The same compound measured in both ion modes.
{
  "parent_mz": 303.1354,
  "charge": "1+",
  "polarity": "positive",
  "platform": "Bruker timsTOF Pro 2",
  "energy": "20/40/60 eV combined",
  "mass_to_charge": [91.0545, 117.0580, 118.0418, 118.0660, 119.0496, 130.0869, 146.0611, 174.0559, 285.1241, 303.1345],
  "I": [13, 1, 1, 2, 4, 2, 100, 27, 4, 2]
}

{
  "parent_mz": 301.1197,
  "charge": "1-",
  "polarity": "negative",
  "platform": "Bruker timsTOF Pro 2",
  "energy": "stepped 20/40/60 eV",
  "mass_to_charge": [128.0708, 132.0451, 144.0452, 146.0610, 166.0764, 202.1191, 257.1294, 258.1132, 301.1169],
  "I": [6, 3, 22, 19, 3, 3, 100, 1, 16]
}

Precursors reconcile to 302.1281 from 303.1354 as [M+H]+; 302.1270 from 301.1197 as [M-H]-.
Predicted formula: C16H18N2O4. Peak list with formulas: from the [M-H]- precursor, 257.1294 C15H17N2O2-; 146.0610 C9H8NO-; 144.0452 C9H6NO-; 128.0708 C6H10NO2-. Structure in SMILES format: O=C(O)CC1CCCN1C(=O)CN1Cc2ccccc2C1=O. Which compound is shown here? 2-{1-[2-(1-oxo-2,3-dihydro-1H-isoindol-2-yl)acetyl]pyrrolidin-2-yl}acetic acid.
